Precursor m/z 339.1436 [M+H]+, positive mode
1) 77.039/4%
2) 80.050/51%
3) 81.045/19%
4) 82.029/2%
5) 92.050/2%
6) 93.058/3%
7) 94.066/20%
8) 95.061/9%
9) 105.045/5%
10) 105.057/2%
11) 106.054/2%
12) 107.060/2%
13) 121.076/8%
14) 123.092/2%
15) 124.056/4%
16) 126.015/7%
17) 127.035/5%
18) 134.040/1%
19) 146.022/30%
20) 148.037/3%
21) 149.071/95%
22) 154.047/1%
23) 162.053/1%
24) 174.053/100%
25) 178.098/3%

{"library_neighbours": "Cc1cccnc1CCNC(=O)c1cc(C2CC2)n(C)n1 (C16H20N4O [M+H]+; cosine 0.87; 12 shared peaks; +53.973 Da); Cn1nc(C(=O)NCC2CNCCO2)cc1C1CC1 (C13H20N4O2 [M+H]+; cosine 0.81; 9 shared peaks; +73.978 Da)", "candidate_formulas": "C16H17F3N4O (+2.6 ppm), C11H24ClN6O2P (-7.0 ppm), C9H22F3N4O4P (+9.6 ppm); 56 CHNOPSFCl formulas within 10 ppm", "formula": "C16H17F3N4O", "rdbe": "9", "smiles": "C1CC1c1cc(C(=O)NCCc2cc(C(F)(F)F)ccn2)nn1C", "instrument": "Bruker timsTOF Pro 2", "collision_energy": "60 eV", "ccs": "183.6"}
